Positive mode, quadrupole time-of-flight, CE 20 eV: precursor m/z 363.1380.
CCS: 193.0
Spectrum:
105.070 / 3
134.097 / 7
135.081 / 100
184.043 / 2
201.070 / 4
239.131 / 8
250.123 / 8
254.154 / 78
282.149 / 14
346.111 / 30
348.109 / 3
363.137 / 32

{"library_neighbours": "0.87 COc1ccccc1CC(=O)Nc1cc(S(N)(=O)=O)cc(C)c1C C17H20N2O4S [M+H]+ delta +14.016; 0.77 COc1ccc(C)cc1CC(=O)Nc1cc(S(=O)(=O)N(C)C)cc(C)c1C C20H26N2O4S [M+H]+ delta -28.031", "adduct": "[M+H]+", "formula": "C18H22N2O4S", "precursor_ion": "C18H23N2O4S+", "fragments": "346.111 C18H20NO4S+, 282.149 C18H20NO2+, 254.154 C17H20NO+, 250.123 C17H16NO+, 135.081 C9H11O+, 134.097 C9H12N+", "smiles": "COc1ccc(C)cc1CC(=O)Nc1cc(S(N)(=O)=O)cc(C)c1C"}
